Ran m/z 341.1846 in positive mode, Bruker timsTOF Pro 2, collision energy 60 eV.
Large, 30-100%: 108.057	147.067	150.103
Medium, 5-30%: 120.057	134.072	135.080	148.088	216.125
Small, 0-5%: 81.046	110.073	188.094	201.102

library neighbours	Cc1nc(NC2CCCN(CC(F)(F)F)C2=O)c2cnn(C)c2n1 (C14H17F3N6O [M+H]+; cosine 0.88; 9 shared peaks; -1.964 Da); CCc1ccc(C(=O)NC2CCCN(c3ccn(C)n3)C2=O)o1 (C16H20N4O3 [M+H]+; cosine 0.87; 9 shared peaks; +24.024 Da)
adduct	[M+H]+
neutral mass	340.1760
formula	C16H20N8O
fragments	216.125 C11H14N5+, 150.103 C8H12N3+, 148.088 C8H10N3+, 147.067 C7H7N4+, 108.057 C5H6N3+
smiles	Cc1nc(NC2CCCN(c3ccn(C)n3)C2=O)c2cnn(C)c2n1
name	3-({1,6-dimethyl-1H-pyrazolo[3,4-d]pyrimidin-4-yl}amino)-1-(1-methyl-1H-pyrazol-3-yl)piperidin-2-one
